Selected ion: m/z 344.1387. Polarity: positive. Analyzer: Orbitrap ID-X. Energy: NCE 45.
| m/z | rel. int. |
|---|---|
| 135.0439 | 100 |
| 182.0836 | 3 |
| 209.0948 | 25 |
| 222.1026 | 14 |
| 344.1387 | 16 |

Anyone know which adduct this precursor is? [M+H]+
Possible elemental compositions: C12H23ClFN3O5 (+1.2 ppm), C21H17N3O2 (-1.9 ppm), C12H19FN7O2P (-2.2 ppm), C10H19F2N5O6 (+3.2 ppm), C15H23Cl2N5 (-4.7 ppm); 29 CHNOPSFCl formulas within 5 ppm
Q: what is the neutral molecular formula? C21H17N3O2
Molecular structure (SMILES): c1cc(NCc2ccc3c(c2)OCO3)cc(-c2nc3ccccc3[nH]2)c1
